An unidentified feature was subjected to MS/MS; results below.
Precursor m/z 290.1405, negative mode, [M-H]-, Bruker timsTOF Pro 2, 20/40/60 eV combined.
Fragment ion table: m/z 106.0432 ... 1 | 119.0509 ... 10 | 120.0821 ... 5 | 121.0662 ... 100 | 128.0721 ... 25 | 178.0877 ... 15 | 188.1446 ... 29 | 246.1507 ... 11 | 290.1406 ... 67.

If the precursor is [M-H]-, then M = 290.1405 + 1.0073 = 291.1478 Da.
The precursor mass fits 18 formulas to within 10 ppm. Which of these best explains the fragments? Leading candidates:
C16H21NO4 +2.5 ppm, 99%
C10H22N5O3P +6.0 ppm, 79%
C9H18FN7O3 +7.8 ppm, 94%
C11H19F2N5O2 -10.0 ppm, 94%
Formula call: C16H21NO4 | +2.5 ppm | RDBE 7
Reading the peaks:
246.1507 C15H20NO2-, loss of carbon dioxide (CO2)
188.1446 C13H18N-, loss of C3H2O4
178.0877 C10H12NO2-, loss of C6H8O2
128.0721 C6H10NO2-, loss of C10H10O2
121.0662 C8H9O-, loss of C8H11NO3
120.0821 C8H10N-, loss of C8H10O4
119.0509 C8H7O-, loss of C8H13NO3
Pieces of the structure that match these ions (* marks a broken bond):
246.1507 *C1CCCN(C(=O)COc2ccc(C)c(C)c2)C1
178.0877 *N(*)C(=O)COc1ccc(C)c(C)c1
128.0721 *N1CCCC(C(=O)O)C1
121.0662 *Oc1ccc(C)c(C)c1
Pretty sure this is C(Oc1ccc(C)c(C)c1)C(=O)N1CCCC(C(=O)O)C1 - formula checks out as C16H21NO4.
